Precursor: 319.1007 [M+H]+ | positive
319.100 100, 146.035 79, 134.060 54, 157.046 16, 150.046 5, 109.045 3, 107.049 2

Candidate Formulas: C9H20ClFN4O3S (+1.7 ppm), C15H12F2N4O2 (+1.9 ppm), C10H15FN6O3S (+7.5 ppm); 68 CHNOPSFCl formulas within 10 ppm
Formula: C15H12F2N4O2
Precursor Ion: C15H13F2N4O2+
Fragments: 157.046 C8H7F2O+; 146.035 C7H4N3O+; 134.060 C8H8NO+
Smiles: O=C(NCc1ccccc1OC(F)F)c1cnn2ncccc12
Name: N-{[2-(difluoromethoxy)phenyl]methyl}pyrazolo[1,5-b]pyridazine-3-carboxamide
Instrument: Bruker timsTOF Pro 2
Collision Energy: 20 eV
Ccs: 170.1
